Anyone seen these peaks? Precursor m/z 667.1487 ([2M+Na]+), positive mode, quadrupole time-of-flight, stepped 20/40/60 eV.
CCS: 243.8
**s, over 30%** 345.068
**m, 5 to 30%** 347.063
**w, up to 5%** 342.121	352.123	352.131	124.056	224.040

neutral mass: 322.0787
formula: C15H15FN2O3S
smiles: Cc1ccccc1S(=O)(=O)NC(C(N)=O)c1ccc(F)cc1
